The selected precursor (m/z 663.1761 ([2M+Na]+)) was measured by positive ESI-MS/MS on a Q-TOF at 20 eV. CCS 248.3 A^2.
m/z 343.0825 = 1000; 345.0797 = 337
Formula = C16H17ClN2O3
